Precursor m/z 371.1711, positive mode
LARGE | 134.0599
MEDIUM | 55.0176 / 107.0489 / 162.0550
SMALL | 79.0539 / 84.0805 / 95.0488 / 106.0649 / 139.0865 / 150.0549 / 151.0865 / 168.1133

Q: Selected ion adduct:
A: [M+H]+
Q: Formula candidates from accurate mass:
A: C19H30O3S2 (+0.5 ppm), C19H22N4O4 (-0.8 ppm), C15H26F3N2O3P (+1.4 ppm), C19H28ClFN2S (-2.0 ppm); 37 CHNOPSFCl formulas within 5 ppm
Q: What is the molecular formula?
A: C19H22N4O4
Q: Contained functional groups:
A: amide; lactam; benzene ring; piperidine
Q: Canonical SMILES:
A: Cc1noc(C2CCCN(C(=O)CCN3C(=O)COc4ccccc43)C2)n1
Q: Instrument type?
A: Orbitrap ID-X
Q: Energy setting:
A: NCE 60%
